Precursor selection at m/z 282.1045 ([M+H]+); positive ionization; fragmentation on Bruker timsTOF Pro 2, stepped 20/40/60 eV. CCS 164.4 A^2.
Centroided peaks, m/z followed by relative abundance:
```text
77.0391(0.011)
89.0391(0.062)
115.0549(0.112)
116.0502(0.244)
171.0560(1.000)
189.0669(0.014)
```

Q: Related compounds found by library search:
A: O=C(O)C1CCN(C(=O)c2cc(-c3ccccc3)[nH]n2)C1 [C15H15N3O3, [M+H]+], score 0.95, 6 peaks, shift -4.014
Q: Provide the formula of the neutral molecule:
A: C16H12FN3O
Q: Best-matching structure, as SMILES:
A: O=C(Nc1ccccc1F)c1cc(-c2ccccc2)[nH]n1
